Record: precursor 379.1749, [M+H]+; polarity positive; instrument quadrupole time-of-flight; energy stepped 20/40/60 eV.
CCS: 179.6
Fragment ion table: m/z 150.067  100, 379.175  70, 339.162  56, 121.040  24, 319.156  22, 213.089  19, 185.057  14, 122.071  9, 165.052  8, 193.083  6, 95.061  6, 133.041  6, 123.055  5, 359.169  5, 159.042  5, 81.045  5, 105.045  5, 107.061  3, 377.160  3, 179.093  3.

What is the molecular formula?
C19H21F3N4O
Give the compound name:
2-methyl-1-{2H,4H,5H,6H,7H-pyrazolo[4,3-c]pyridine-3-carbonyl}-2-[4-(trifluoromethyl)phenyl]pyrrolidine
Give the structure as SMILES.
O=C(c1[nH]nc2c1CNCC2)N1CCCC1(C)c1ccc(C(F)(F)F)cc1
